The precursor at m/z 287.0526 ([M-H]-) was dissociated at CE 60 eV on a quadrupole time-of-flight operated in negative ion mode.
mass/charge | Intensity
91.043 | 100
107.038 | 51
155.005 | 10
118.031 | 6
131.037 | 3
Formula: C11H16N2O3S2. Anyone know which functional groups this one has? amide; sulfonamide; thioether; benzene ring. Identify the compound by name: N-[4-(dimethylsulfamoyl)phenyl]-2-(methylsulfanyl)acetamide. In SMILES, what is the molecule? CSCC(=O)Nc1ccc(S(=O)(=O)N(C)C)cc1.
